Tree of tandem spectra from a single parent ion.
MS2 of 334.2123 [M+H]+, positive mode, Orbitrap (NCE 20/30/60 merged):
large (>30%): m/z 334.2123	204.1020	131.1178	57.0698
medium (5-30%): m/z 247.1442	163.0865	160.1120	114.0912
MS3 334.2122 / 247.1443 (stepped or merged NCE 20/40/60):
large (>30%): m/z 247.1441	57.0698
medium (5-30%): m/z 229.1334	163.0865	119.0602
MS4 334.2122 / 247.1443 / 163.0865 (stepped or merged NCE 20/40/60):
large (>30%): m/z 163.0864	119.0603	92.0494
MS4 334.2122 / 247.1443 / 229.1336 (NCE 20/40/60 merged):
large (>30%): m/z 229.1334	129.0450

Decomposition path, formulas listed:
C18H28N3O3+, minus C4H9NO gives C14H19N2O2+, minus C5H8O gives C9H11N2O+
C18H28N3O3+, minus C4H9NO gives C14H19N2O2+, minus H2O gives C14H17N2O+
Formula	C18H27N3O3
Smiles	CC(C)(C)C(=O)Nc1ccccc1C(=O)NCCN1CCOCC1
